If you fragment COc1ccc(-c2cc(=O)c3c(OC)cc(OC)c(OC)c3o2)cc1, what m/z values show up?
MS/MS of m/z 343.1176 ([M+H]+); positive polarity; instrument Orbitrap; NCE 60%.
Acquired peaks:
- Major (above 30% of base peak): 133.0648	135.0441	153.0183 [C7H5O4+]	181.0135	199.0241	285.0771 [C16H13O5+]	313.0721 [C17H13O6+]
- Moderate (5-30%): 125.0233	171.0291	243.0660	257.0818	284.0695 [C16H12O5+]
- Minor (below 5%): 211.0759	242.0578	270.0535	283.0613 [C16H11O5+]
